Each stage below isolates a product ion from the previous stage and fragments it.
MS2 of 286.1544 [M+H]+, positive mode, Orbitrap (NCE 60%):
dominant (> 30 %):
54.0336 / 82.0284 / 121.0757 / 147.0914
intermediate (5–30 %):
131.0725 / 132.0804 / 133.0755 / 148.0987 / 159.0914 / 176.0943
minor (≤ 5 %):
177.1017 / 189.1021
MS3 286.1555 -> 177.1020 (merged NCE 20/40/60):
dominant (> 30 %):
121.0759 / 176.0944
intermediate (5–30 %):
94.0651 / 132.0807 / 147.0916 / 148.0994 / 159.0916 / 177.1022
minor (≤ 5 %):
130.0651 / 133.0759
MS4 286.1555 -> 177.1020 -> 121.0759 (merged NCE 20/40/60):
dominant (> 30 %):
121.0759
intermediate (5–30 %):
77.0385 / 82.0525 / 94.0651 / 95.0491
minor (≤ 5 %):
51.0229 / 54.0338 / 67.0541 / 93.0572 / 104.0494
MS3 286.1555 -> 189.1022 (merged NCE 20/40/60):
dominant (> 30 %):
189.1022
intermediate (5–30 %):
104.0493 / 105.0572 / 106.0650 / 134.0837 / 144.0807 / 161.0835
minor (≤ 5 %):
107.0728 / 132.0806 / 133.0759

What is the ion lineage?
C16H20N3O2+ -(C6H7NO)-> C10H13N2O+ -(C3H4O)-> C7H9N2+
C16H20N3O2+ -(C5H7NO)-> C11H13N2O+
{"formula": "C16H19N3O2", "name": "7-{[(3-ethyl-1,2-oxazol-4-yl)methyl]amino}-2,3,4,5-tetrahydro-1H-1-benzazepin-2-one", "smiles": "CCc1nocc1CNc1ccc2c(c1)CCCC(=O)N2"}
